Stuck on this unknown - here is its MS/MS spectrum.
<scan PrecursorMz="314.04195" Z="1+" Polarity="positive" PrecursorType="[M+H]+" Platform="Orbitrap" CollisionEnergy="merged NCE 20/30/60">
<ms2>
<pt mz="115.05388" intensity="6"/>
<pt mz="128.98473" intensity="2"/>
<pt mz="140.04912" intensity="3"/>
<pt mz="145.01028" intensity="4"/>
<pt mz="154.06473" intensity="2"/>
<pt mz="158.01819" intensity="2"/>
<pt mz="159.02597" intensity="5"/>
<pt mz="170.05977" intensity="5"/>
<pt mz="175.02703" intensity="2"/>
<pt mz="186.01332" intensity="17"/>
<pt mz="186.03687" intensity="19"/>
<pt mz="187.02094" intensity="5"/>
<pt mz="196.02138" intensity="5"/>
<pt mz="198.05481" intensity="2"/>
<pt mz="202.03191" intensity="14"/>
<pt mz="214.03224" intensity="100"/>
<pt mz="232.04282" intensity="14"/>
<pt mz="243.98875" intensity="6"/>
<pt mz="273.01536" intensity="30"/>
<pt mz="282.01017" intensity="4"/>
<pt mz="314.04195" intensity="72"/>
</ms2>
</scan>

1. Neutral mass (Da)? 313.0344
2. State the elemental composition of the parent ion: C15H12N3OS2+
3. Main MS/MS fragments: 273.01536 C13H9N2OS2+, 243.98875 C12H6NOS2+
4. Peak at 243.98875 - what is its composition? C12H6NOS2+
5. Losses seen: C2H3N (acetonitrile) to 273.01536
6. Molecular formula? C15H11N3OS2
7. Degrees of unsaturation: 12
8. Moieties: thioether, benzene ring, thiophene, pyrimidine
9. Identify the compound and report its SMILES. c12nc3scc(-c4ccccc4)c3c(=O)n1N=C(C)CS2
